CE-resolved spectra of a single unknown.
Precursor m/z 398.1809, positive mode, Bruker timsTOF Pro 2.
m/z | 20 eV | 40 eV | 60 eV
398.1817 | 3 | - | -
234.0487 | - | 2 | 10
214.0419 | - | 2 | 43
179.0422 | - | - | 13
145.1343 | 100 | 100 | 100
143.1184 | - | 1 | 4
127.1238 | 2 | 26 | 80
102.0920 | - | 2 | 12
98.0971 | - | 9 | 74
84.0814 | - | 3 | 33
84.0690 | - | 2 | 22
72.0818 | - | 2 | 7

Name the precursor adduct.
[M+H]+
Which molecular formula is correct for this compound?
C18H22F3N5O2
Can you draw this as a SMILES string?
CC(O)CN1CCN(C(=O)Nc2cnn(-c3ccccc3)c2C(F)(F)F)CC1
